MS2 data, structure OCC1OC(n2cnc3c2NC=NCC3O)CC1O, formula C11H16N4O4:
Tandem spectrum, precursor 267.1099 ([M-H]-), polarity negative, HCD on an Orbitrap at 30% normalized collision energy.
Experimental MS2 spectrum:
LARGE [>30%]	151.062 [C6H7N4O-]
MEDIUM [5-30%]	133.052 [C6H5N4-], 177.078 [C8H9N4O-]
